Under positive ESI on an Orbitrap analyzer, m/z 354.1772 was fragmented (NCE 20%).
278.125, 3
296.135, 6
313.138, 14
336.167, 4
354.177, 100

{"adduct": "[M+H]+", "candidate_formulas": "C15H23N5O5 (0.0 ppm), C13H25F2N5O2S (+0.6 ppm), C17H30Cl2FNO (+3.0 ppm); 22 CHNOPSFCl formulas within 5 ppm", "formula": "C15H23N5O5", "precursor_ion": "C15H24N5O5+", "smiles": "n1(C)c(=O)[nH]c(=O)c2c1nc(NCC(C)O)n2CC(O)COCC=C", "name": "7-(3-(allyloxy)-2-hydroxypropyl)-8-((2-hydroxypropyl)amino)-3-methyl-1H-purine-2,6(3H,7H)-dione"}
